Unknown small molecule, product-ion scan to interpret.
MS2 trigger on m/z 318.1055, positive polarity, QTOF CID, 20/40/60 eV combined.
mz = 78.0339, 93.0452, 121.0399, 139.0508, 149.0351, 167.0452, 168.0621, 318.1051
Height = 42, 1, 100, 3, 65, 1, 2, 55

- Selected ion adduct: [M+H]+
- What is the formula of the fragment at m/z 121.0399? C6H5N2O+
- Chemical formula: C16H13F2N3O2
- Can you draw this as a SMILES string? NC(=O)c1ccc(C(=O)N2CCCc3c(F)cc(F)cc32)nc1
